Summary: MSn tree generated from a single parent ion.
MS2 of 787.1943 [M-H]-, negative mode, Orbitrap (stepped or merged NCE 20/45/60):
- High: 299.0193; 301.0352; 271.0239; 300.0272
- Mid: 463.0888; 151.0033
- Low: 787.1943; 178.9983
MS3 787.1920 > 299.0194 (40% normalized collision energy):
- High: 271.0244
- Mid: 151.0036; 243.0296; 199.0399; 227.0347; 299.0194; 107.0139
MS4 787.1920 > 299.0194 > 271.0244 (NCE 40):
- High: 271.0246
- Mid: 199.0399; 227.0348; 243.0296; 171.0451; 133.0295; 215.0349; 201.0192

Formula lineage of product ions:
C33H39O22- -(C18H32O15)-> C15H7O7- -(CO)-> C14H7O6-
- Which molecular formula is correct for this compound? C33H40O22
- What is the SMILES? O=c1c(OC2OC(CO)C(O)C(O)C2O)c(-c2ccc(O)c(O)c2)oc2cc(OC3OC(COC4OC(CO)C(O)C(O)C4O)C(O)C(O)C3O)cc(O)c12
- Best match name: Quercetin 3-O-beta-D-glucose-7-O-beta-D-gentiobioside
